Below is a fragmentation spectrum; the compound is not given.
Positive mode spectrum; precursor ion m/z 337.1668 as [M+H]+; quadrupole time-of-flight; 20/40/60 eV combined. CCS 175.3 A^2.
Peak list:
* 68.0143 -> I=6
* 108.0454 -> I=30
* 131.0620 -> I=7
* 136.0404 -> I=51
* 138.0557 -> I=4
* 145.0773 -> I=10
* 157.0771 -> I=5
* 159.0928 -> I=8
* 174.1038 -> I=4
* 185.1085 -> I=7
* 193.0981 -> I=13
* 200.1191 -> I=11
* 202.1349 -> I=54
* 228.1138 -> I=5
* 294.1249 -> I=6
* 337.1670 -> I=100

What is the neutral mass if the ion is [M+H]+? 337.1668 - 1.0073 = 336.1595 Da.
We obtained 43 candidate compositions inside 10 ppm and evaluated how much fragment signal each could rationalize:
C16H21FN4O3 -0.7 ppm, 97%
C19H20N4O2 +2.7 ppm, 100%
C14H21ClN8 +5.2 ppm, 97%
C16H24N4O2S -7.4 ppm, 97%
The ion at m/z 68.0143 discriminates the candidates: C19H20N4O2 gives C3H2NO+, while C14H21ClN8 offers no subformula.
Result: C19H20N4O2 explains the most MS/MS signal at +2.7 ppm, RDBE 12.
Proposed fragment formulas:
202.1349 C12H16N3+, loss of C7H5NO2
200.1191 C12H14N3+, loss of C7H7NO2
193.0981 C10H13N2O2+, loss of C9H8N2
159.0928 C10H11N2+, loss of C9H10N2O2
145.0773 C9H9N2+, loss of C10H12N2O2
136.0404 C7H6NO2+, loss of C12H15N3
108.0454 C6H6NO+, loss of C13H15N3O
Fragments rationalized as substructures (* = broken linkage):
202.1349 *N1CCCN(c2ccccc2C#N)CC1
200.1191 *N1CCCN(c2ccccc2C#N)CC1
136.0404 *C(=O)c1conc1C1CC1
108.0454 *c1conc1C1CC1
All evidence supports C19H20N4O2 with the connectivity N#Cc1ccccc1N1CCCN(C(=O)c2conc2C2CC2)CC1.
